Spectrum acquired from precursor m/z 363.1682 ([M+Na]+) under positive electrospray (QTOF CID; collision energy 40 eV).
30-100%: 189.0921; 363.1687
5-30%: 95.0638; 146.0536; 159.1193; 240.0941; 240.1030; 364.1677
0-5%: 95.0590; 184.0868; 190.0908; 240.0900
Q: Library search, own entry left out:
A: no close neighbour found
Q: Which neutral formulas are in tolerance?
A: C20H24N2O3 (+0.8 ppm), C13H30ClN4O2P (-1.5 ppm), C10H22F6N6 (-6.0 ppm), C15H22F2N6O (-9.8 ppm); 42 CHNOPSFCl formulas within 10 ppm
Q: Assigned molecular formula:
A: C20H24N2O3
Q: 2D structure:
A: O=C(NCc1noc2c1CCCC2)c1ccc(C2CCOCC2)cc1
